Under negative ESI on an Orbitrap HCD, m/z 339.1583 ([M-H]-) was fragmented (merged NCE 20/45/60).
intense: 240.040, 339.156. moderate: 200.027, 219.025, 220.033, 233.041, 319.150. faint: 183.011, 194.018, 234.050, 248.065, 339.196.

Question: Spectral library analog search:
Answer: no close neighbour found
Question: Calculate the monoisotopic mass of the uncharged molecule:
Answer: 340.1650
Question: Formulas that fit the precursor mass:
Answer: C12H23F3N6S (-0.4 ppm), C15H33O2PS2 (-1.1 ppm), C19H23F3O2 (+1.7 ppm), C11H22F2N6O4 (-4.4 ppm); 24 CHNOPSFCl formulas within 5 ppm
Question: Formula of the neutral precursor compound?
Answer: C19H23F3O2
Question: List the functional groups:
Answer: phenol, benzene ring, trifluoromethyl, long alkyl chain
Question: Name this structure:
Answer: (E/Z)-E64FC26
Question: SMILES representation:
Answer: CCCCCCCCC=C1C=C(C(F)(F)F)c2cc(O)c(O)cc21
